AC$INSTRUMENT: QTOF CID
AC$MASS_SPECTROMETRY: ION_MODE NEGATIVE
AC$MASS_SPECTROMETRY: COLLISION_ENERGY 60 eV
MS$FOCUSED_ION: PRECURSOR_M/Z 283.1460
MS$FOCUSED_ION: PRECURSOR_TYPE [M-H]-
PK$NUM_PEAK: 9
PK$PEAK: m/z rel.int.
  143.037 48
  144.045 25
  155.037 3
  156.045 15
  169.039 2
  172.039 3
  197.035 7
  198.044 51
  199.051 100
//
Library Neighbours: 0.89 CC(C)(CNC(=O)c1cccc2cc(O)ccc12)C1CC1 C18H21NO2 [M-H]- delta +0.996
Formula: C17H20N2O2
Fragments: 199.051 C11H7N2O2-, 156.045 C10H6NO-, 155.037 C10H5NO-, 144.045 C9H6NO-, 143.037 C9H5NO-
Groups: amide, benzene ring, pyridine
Smiles: CC(C)(CNC(=O)c1cccc2cc(O)ncc12)C1CC1
